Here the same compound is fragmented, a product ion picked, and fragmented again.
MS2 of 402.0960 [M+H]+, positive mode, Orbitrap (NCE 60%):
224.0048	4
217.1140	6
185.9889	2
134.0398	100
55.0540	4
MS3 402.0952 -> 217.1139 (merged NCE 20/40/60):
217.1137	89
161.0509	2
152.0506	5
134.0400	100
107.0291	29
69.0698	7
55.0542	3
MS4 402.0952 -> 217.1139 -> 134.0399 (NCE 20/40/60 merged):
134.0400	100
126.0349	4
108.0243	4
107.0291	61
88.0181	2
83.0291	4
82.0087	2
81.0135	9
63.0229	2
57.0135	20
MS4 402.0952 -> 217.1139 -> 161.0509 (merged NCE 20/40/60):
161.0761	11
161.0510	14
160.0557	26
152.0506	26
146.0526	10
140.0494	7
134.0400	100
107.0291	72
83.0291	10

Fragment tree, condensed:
C19H18ClFN5S+ -(C6H4ClN3S)-> C13H14FN2+ -(C5H9N)-> C8H5FN+
C19H18ClFN5S+ -(C6H4ClN3S)-> C13H14FN2+ -(C4H8)-> C9H6FN2+
Formula	C19H17ClFN5S
Smiles	N#Cc1cc(CN2CCC(Nc3ncnc4sc(Cl)cc34)CC2)ccc1F
